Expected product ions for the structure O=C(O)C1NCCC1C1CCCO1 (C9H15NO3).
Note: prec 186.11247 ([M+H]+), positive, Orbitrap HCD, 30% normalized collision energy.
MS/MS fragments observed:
+++ (>30%): 70.06478 [C4H8N+]	71.04879 [C4H7O+]	140.10677 [C8H14NO+]
++ (5-30%): 186.11247 [C9H16NO3+]
+ (<5%): 95.08521 [C7H11+]	158.11753 [C8H16NO2+]
